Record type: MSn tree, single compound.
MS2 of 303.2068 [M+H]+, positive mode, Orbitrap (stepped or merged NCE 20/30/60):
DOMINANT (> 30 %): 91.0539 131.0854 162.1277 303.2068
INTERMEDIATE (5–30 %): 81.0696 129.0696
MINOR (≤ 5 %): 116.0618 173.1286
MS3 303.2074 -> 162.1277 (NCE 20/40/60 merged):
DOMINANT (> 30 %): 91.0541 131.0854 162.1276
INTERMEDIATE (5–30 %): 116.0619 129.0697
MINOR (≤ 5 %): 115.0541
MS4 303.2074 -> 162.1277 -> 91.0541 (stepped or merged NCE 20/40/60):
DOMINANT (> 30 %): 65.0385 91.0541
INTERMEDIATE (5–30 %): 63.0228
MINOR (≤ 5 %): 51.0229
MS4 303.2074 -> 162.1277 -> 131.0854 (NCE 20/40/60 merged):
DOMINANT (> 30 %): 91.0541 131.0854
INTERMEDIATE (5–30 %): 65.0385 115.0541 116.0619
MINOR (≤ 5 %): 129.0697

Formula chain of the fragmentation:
C18H27N2O2+ -(C7H11NO2)-> C11H16N+ -(C4H9N)-> C7H7+
C18H27N2O2+ -(C7H11NO2)-> C11H16N+ -(CH5N)-> C10H11+
formula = C18H26N2O2
smiles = CN(C(=O)NC1CCC(O)CC1)C1CCc2ccccc2C1
name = 3-methyl-1-[(1r,4r)-4-hydroxycyclohexyl]-3-(1,2,3,4-tetrahydronaphthalen-2-yl)urea
